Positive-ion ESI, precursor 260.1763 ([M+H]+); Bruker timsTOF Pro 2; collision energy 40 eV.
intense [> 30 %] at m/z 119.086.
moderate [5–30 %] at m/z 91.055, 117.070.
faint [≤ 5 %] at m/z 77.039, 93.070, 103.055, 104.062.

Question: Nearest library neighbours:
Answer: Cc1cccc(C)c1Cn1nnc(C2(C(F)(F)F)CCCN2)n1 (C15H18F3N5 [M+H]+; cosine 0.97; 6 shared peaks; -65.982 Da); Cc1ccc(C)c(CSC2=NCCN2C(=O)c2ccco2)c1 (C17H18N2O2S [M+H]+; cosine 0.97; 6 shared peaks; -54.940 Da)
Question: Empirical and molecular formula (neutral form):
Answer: C15H21N3O
Question: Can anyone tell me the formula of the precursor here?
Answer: C15H22N3O+
Question: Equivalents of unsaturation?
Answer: 7
Question: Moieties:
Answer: benzene ring
Question: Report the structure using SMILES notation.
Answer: CCCCc1nnc(NCc2c(C)cccc2C)o1
